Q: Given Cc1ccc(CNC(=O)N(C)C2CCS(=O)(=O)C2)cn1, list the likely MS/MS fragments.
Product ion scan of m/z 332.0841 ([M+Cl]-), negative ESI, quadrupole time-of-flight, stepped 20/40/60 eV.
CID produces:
moz=92.0503; I=0.75; id=C6H6N- | moz=92.0544; I=0.12; id=C3H10NS- | moz=108.0555; I=0.07
moz=178.0992; I=1.00; id=C9H12N3O- | moz=184.0183; I=0.08 | moz=196.1322; I=0.09
moz=332.0851; I=0.44
